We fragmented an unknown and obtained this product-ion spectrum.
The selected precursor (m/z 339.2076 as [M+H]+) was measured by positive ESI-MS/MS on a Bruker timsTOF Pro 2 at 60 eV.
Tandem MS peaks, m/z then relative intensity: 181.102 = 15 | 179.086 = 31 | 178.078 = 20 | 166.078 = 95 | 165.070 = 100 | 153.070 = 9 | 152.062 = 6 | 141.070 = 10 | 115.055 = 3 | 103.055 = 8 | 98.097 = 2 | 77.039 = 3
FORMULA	C21H26N2O2
SMILES	CC(NC(=O)N(C)CC1CC(O)C1)c1ccc(-c2ccccc2)cc1
